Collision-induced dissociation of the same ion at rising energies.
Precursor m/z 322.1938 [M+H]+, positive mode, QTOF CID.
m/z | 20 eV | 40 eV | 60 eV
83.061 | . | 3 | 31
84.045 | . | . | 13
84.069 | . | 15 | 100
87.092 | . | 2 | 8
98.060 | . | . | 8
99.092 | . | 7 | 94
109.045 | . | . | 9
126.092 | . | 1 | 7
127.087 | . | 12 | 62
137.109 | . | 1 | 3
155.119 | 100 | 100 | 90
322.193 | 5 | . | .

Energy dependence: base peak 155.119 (C8H15N2O+) at low CE -> 84.069 (C4H8N2+) at high CE.
Major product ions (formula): 155.119 C8H15N2O+; 127.087 C6H11N2O+; 99.092 C5H11N2+; 84.069 C4H8N2+; 84.045 C4H6NO+; 83.061 C4H7N2+
From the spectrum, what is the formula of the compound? C17H24FN3O2
What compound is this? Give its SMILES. C(=O)(N(C)Cc1ccccc1F)C1(N2CCNCC2)CCOC1
